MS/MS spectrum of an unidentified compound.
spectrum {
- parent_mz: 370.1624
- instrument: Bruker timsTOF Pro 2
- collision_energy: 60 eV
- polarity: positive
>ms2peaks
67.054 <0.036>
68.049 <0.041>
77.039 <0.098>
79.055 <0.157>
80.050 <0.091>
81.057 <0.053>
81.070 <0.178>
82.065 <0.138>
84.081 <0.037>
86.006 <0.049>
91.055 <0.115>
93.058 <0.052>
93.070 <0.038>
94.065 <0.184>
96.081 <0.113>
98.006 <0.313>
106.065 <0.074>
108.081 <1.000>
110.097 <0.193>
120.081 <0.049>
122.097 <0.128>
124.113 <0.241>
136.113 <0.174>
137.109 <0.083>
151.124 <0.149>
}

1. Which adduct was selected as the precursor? [M+H]+
2. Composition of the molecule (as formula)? C17H27N3O2S2
3. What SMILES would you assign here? C=CCCCS(=O)(=O)N1CCC2(CC1)CC2N(C)Cc1nccs1
